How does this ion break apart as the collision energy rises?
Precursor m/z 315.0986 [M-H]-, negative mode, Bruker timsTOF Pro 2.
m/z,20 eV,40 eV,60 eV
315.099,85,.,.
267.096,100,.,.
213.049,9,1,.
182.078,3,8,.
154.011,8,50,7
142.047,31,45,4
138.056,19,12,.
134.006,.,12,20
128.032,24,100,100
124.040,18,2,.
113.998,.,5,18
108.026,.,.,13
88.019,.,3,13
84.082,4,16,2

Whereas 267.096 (C13H13F2N2O2-) is the most intense fragment under gentle conditions, 128.032 (C6H4F2N-) prevails under harsh ones.
- What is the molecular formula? C14H18F2N2O2S
- Deduced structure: CCC(CSC)N(C)C(=O)C(=O)Nc1cc(F)cc(F)c1
